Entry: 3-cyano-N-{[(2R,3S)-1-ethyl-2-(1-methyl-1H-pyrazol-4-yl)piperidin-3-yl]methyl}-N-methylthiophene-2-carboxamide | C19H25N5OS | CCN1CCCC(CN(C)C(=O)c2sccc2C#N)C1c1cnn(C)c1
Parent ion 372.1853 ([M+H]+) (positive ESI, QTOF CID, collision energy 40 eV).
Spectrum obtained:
(95.061,0.97)(C5H7N2+) (108.081,0.10)(C7H10N+) (110.096,0.09)(C7H12N+) (124.112,0.16)(C8H14N+) (135.092,1.00)(C8H11N2+) (135.986,0.79)(C6H2NOS+) (149.108,0.18)(C9H13N2+) (161.108,0.22)(C10H13N2+) (163.124,0.08)(C10H15N2+) (179.028,0.08)(C8H7N2OS+) (206.165,0.30)(C12H20N3+) (299.133,0.19)(C16H19N4S+)
Ion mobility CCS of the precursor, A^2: 185.2
